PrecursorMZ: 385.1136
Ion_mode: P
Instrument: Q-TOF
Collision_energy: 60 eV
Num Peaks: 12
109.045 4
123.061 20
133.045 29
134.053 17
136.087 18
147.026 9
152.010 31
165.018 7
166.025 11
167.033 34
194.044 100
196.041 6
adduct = [M+H]+
neutral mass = 384.1056
precursor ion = C19H18FN4O2S+
formula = C19H17FN4O2S
rdbe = 13
groups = amide; benzene ring; thiazole; aryl fluoride
smiles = Cc1sc(=O)n(CC(=O)Nc2ccc(C3CC3)nn2)c1-c1ccc(F)cc1
name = N-(6-cyclopropylpyridazin-3-yl)-2-[4-(4-fluorophenyl)-5-methyl-2-oxo-2,3-dihydro-1,3-thiazol-3-yl]acetamide
